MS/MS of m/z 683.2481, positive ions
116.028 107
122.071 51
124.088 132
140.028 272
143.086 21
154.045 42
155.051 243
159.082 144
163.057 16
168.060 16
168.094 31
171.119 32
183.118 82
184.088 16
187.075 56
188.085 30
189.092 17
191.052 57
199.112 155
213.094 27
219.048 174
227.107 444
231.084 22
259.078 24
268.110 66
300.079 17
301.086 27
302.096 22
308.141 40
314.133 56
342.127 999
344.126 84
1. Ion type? [2M+H]+
2. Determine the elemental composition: C18H19N3O2S
3. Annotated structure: C=CCn1c(C)nnc1SCc1cc(=O)oc2cc(C)c(C)cc12
4. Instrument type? Bruker timsTOF Pro 2
5. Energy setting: 60 eV
6. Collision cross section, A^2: 250.5
